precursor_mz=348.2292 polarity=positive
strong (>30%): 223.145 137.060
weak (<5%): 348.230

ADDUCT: [M+H]+
NEUTRAL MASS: 347.2209
FORMULA: C19H29N3O3
SMILES: COc1ccc(CN2CCN(C(=O)NC3CCCCC3)CC2)cc1O
INSTRUMENT: Bruker timsTOF Pro 2
COLLISION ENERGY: 20 eV
CCS: 190.2
